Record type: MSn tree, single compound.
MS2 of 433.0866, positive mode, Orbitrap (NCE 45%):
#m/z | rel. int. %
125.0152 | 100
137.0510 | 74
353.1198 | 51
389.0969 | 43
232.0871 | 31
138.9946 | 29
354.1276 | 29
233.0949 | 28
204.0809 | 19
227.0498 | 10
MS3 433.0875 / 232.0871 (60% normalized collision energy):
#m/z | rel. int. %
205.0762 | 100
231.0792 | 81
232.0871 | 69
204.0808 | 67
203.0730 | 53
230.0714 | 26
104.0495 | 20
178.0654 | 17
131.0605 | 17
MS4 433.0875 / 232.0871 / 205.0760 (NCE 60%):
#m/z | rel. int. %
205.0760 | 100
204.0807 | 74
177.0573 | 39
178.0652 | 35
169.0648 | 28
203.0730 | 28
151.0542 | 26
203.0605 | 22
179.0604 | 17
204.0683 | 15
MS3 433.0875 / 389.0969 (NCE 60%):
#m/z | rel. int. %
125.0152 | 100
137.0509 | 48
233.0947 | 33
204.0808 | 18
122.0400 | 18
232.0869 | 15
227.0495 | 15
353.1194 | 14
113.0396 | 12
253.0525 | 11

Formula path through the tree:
C23H15ClFN4O2+, minus CO2 gives C22H15ClFN4+
PRECURSOR_TYPE: [M+H]+. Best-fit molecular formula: C23H14ClFN4O2. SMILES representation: O=C(Cn1c(=O)n2nc(-c3cccc(F)c3)nc2c2ccccc21)c1cccc(Cl)c1.
